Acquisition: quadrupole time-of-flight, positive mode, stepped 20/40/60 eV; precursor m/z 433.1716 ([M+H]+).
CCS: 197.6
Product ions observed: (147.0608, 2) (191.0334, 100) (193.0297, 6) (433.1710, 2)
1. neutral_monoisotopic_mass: 432.1631
2. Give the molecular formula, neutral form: C21H25FN4O3S
3. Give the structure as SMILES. CC(=O)NCC(=O)NCC(=O)N1CCN(Cc2ccc(-c3ccccc3F)s2)CC1
